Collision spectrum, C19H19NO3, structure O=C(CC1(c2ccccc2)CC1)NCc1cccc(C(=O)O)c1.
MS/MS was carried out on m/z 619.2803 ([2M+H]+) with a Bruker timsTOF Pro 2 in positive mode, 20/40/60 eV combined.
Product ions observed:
m_z:310.146 | rel_int:100 | assignment:C19H20NO3+ / m_z:221.094 | rel_int:11 / m_z:135.046 | rel_int:81 | assignment:C8H7O2+ / m_z:133.103 | rel_int:65 | assignment:C10H13+ / m_z:131.087 | rel_int:9 | assignment:C10H11+ / m_z:117.070 | rel_int:13 | assignment:C9H9+ / m_z:91.055 | rel_int:17 | assignment:C7H7+
CCS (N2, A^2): 240.3
